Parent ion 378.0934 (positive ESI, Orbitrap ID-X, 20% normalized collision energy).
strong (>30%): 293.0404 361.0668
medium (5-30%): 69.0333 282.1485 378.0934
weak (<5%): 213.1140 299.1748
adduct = [M+H]+
formula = C16H20BrN5O
smiles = NC1CCCN(c2c(Br)cnc3[nH]cc(NC(=O)C4CC4)c23)C1
